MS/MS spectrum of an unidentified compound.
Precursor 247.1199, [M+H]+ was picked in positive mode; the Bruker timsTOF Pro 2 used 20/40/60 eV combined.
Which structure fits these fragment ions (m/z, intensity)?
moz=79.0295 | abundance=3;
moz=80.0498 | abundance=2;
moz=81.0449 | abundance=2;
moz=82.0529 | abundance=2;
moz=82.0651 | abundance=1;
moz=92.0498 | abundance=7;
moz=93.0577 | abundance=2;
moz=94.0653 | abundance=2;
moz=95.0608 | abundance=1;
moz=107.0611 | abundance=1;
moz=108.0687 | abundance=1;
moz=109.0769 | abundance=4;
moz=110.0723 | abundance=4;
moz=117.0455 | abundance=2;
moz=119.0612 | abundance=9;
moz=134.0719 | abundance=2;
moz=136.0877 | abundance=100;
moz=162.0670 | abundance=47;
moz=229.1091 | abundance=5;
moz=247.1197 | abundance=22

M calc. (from [M+H]+): 247.1199 - 1.0073 = 246.1126 Da
Searched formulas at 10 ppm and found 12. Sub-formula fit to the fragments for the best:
C9H15FN4O3 -0.8 ppm, 70%
C10H19N2O3P -2.9 ppm, 70%
C12H14N4O2 +3.9 ppm, 100%
C7H15ClN8 +7.3 ppm, 91%
Since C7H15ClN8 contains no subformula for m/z 229.1091, and C12H14N4O2 yields C12H13N4O+, the latter is preferred.
C12H14N4O2 accounts for the largest share of fragment intensity and is selected (+3.9 ppm, RDBE 8).
The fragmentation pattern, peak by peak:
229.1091 C12H13N4O+, loss of water (H2O)
162.0670 C8H8N3O+, loss of C4H7NO
136.0877 C7H10N3+, loss of C5H5NO2
119.0612 C7H7N2+, loss of C5H8N2O2
The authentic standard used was 1-(6-cyclopropylpyridazin-3-yl)-3-(4-hydroxybut-2-yn-1-yl)urea, C12H14N4O2, SMILES O=C(NCC#CCO)Nc1ccc(C2CC2)nn1.
